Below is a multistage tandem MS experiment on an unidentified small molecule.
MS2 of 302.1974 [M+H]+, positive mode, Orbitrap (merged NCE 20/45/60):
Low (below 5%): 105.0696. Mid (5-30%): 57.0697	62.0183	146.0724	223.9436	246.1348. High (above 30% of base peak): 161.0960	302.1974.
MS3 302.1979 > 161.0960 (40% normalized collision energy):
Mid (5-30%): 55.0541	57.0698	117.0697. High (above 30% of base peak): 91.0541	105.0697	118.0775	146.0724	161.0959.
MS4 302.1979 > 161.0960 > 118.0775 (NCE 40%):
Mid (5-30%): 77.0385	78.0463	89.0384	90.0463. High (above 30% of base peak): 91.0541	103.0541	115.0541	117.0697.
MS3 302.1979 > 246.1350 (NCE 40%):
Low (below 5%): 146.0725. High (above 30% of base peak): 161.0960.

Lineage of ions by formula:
C16H24N5O+ -(C5H11N5)-> C11H13O+ -(C2H3O)-> C9H10+
C16H24N5O+ -(C4H8)-> C12H16N5O+
Q: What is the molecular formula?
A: C16H23N5O
Q: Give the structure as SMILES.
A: CCCCn1nnc(NC(=O)c2ccc(C(C)(C)C)cc2)n1
